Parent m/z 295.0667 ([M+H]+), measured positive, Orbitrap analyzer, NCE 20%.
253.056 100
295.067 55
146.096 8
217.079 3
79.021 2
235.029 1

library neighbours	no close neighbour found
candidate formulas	C14H15ClN2OS (+0.2 ppm), C10H16FN2O3PS (-3.1 ppm), C8H16F2O7S (+3.2 ppm); 28 CHNOPSFCl formulas within 5 ppm
formula	C14H15ClN2OS
precursor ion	C14H16ClN2OS+
neutral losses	C2H2O (ketene) to 253.056
smiles	c1cc(C)c(C)cc1N(C(C)=O)c1nc(CCl)cs1
